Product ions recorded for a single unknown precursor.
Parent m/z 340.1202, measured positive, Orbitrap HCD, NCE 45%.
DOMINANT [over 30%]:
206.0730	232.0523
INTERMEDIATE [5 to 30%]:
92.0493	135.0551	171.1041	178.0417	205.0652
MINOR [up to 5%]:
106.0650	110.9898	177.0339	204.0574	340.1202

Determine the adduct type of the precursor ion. [M+H]+. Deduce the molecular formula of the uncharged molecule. C19H18ClN3O. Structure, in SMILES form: CCn1cc(-c2ccc(Cl)cc2)cc1C(=O)NCc1cccnc1. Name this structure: 4-(4-CHLOROPHENYL)-1-ETHYL-N-[(PYRIDIN-3-YL)METHYL]-1H-PYRROLE-2-CARBOXAMIDE.
